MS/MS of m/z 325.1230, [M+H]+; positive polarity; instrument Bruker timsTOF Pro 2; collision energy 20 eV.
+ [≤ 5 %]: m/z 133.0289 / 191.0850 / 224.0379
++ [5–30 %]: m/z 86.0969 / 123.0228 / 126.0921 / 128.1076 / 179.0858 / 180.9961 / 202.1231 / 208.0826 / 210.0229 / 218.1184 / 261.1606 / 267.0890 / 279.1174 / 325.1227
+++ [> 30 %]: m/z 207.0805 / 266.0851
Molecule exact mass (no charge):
324.1144
Ion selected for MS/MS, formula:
C15H21N2O4S+
Identify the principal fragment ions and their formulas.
279.1174 C14H19N2O2S+, 266.0851 C13H16NO3S+, 210.0229 C9H8NO3S+, 180.9961 C8H5O3S+, 86.0969 C5H12N+
m/z 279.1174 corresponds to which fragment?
C14H19N2O2S+
m/z 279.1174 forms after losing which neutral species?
CH2O2
Notable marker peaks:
86.0969 = leucine/isoleucine immonium
Suggest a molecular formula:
C15H20N2O4S
Double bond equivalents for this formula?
7
Which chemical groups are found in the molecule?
amide; sulfonamide; benzene ring; furan
Annotation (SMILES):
CNC(=O)C(CC(C)C)NS(=O)(=O)c1cc2ccccc2o1
